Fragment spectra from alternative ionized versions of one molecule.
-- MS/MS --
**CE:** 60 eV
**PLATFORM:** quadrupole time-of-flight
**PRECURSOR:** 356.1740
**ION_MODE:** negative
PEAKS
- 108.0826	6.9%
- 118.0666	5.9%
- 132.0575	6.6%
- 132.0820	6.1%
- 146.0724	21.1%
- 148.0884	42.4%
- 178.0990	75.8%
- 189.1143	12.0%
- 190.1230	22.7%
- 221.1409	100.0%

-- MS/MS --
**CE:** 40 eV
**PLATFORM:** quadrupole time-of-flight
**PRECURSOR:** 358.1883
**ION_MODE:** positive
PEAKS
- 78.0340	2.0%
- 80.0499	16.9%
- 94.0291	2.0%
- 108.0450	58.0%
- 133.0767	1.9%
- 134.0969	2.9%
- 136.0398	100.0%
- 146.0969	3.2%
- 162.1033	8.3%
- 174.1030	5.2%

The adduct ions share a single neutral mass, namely 357.1813 from 356.1740 as [M-H]-, 357.1810 from 358.1883 as [M+H]+.
formula: C18H23N5O3
fragments: from the [M-H]- precursor, 221.1409 C11H17N4O-, 189.1143 C10H13N4-, 178.0990 C9H12N3O-, 148.0884 C8H10N3-, 146.0724 C8H8N3-
smiles: COCc1n[nH]c(C2CN(C(=O)c3ncoc3C3CC3)CC2C2CC2)n1
